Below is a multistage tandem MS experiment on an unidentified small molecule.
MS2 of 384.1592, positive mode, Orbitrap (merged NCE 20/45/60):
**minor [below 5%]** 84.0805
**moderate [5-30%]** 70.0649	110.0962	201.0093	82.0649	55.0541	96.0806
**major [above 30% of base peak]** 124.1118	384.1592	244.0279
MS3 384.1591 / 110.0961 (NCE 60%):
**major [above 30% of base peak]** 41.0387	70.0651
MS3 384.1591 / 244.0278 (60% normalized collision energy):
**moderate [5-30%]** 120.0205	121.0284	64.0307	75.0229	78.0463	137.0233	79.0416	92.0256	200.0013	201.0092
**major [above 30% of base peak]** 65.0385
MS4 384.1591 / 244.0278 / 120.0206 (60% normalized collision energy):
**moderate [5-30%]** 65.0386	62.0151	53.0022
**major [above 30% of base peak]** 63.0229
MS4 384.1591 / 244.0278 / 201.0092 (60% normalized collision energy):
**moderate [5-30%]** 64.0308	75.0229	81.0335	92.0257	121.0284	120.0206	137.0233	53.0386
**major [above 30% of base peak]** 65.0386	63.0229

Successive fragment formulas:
C17H26N3O5S+, minus C10H14N2O5S gives C7H12N+
C17H26N3O5S+, minus C8H16N2 gives C9H10NO5S+, minus C2H3O gives C7H7NO4S+
Q: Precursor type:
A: [M+H]+
Q: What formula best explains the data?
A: C17H25N3O5S
Q: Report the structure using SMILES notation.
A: C=CCN1CCCC1CNC(=O)c1cc(S(N)(=O)=O)cc(OC)c1OC
Q: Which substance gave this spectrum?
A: Veralipride
